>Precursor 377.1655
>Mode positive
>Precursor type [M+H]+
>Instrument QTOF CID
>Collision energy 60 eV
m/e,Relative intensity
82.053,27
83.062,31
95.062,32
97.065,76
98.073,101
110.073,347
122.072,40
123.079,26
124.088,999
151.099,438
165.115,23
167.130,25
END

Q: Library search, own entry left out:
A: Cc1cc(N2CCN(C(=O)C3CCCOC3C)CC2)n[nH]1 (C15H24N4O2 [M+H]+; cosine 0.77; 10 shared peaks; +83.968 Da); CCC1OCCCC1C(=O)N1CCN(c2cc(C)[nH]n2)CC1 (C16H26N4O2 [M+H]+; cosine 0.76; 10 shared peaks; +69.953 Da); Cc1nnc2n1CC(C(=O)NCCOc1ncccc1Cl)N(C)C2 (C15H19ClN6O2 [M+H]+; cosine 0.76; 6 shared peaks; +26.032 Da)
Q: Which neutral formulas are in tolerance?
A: C10H29ClN8OS2 (-3.2 ppm), C18H24N4O3S (+3.5 ppm), C13H28ClF2N4O2P (-6.4 ppm), C17H29ClF4S (-8.6 ppm), C18H27F2O4P (-8.7 ppm); 98 CHNOPSFCl formulas within 10 ppm
Q: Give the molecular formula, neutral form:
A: C18H24N4O3S
Q: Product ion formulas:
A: 151.099 C7H11N4+, 124.088 C6H10N3+, 122.072 C6H8N3+, 110.073 C5H8N3+, 98.073 C4H8N3+, 95.062 C5H7N2+, 83.062 C4H7N2+
Q: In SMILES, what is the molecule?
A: c1(N2CCN(S(=O)(=O)c3cccc4c3OC(C)(C)C4)CC2)cc(C)[nH]n1
